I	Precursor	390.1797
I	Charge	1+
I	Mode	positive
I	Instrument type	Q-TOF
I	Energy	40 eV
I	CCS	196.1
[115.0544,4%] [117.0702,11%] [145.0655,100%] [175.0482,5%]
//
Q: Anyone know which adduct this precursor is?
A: [M+H]+
Q: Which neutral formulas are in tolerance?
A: C18H23F4N3O2 (-0.6 ppm), C21H22F3N3O (+2.4 ppm), C15H24FN5O6 (+3.5 ppm), C14H28N7O2PS (-9.9 ppm); 91 CHNOPSFCl formulas within 10 ppm
Q: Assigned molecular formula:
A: C21H22F3N3O
Q: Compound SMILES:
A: C(=O)(NC1CCN(c2ccc(C(F)(F)F)cn2)CC1)c1ccc2c(c1)CCC2
